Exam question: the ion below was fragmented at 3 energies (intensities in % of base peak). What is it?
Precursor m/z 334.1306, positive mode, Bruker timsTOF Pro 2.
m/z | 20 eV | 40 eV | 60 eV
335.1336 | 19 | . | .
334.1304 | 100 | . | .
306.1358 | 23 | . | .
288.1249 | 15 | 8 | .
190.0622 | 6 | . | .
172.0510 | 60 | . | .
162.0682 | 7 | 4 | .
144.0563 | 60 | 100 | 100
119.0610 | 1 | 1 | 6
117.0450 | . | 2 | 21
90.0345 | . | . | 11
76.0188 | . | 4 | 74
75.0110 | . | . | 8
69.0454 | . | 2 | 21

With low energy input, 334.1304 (C18H16N5O2+) is the prominent product ion; with high energy input, 144.0563 (C8H6N3+) is.
1. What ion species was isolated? [M+H]+
2. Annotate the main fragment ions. 306.1358 C17H16N5O+, 288.1249 C17H14N5+, 172.0510 C9H6N3O+, 144.0563 C8H6N3+, 117.0450 C7H5N2+, 90.0345 C6H4N+, 76.0188 C5H2N+, 69.0454 C3H5N2+
3. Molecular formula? C18H15N5O2
4. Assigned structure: CC1C(=O)Nc2ccccc2N1C(=O)c1cc(-n2cccn2)ccn1
